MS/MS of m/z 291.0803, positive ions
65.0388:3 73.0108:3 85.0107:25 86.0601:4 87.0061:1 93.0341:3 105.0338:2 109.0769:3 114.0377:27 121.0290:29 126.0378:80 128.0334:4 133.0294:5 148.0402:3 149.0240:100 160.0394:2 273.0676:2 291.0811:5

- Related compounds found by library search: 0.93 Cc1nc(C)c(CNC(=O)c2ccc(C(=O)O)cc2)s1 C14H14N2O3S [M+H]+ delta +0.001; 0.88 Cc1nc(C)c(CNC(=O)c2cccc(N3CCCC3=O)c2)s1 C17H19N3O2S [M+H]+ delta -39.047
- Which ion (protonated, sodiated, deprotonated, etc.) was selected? [M+H]+
- Possible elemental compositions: C14H14N2O3S (+1.8 ppm), C17H10F4 (+4.0 ppm), C19H11FO2 (-4.4 ppm); 55 CHNOPSFCl formulas within 10 ppm
- Top-ranked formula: C14H14N2O3S
- Product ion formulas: 149.0240 C8H5O3+, 126.0378 C6H8NS+, 121.0290 C7H5O2+
- Assigned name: 3-{[(2,4-dimethyl-1,3-thiazol-5-yl)methyl]carbamoyl}benzoic acid
- Predicted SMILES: n1c(C)sc(CNC(=O)c2cccc(C(=O)O)c2)c1C
- MS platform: Bruker timsTOF Pro 2
- Which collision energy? 40 eV
- CCS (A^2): 172.9
